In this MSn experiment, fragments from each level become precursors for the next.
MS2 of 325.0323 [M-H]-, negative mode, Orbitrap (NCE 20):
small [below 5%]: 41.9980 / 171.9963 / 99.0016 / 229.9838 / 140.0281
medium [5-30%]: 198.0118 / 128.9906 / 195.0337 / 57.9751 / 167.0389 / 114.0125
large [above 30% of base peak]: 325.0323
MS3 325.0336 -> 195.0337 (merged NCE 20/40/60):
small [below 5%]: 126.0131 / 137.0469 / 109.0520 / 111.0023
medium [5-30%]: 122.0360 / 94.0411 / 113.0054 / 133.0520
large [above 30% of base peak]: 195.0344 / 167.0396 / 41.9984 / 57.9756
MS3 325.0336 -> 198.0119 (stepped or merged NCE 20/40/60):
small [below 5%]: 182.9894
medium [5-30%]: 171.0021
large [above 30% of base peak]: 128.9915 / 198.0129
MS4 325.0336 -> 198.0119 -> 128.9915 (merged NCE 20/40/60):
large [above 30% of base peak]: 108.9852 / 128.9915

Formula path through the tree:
C13H11ClFN4OS- -(C4H3FN2S)-> C9H8ClN2O-
1. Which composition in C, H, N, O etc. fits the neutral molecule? C13H12ClFN4OS
2. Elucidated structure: C(=O)(NC1CN(c2nnc(C)s2)C1)c1cc(F)cc(Cl)c1
